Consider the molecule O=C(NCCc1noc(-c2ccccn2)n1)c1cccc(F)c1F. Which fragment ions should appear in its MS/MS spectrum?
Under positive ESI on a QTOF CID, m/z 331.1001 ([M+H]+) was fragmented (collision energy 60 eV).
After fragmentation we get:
63.0226:3[C5H3+] 78.0337:27[C5H4N+] 93.0135:2[C6H2F+] 113.0200:100[C6H3F2+] 141.0151:66[C7H3F2O+] 141.0267:11
